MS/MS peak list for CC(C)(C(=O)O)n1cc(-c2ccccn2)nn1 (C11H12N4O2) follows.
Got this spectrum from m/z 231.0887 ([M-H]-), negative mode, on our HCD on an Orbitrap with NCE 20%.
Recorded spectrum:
strong (>30%): 118.066 159.092
medium (5-30%): 145.051 [C7H5N4-] 231.088 [C11H11N4O2-]
